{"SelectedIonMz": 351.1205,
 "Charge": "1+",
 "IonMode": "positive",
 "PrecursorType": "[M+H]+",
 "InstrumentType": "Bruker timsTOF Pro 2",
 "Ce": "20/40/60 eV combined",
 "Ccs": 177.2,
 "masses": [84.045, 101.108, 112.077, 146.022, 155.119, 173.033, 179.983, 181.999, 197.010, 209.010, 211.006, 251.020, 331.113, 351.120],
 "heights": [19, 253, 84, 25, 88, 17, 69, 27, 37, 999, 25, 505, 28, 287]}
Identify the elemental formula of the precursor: C14H19ClF3N4O+
Assign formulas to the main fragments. 251.020 C9H7ClF3N2O+; 209.010 C7H5ClF3N2+; 155.119 C8H15N2O+; 112.077 C6H10NO+; 101.108 C5H13N2+
Candidate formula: C14H18ClF3N4O
functional_groups: amide, secondary amine, aniline nitrogen, pyridine, trifluoromethyl, aryl chloride
Structural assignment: n1cc(C(F)(F)F)cc(Cl)c1NCCC(=O)N1CCCNCC1
